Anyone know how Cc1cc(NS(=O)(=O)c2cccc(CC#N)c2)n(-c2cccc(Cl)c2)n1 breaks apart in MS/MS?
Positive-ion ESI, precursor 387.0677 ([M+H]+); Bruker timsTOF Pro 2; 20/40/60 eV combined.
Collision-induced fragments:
145.0769=0.07
155.0615=0.06
165.0225=0.11
166.0298=0.05
179.0382=0.21
190.0301=0.05
206.0490=0.66
387.0693=1.00
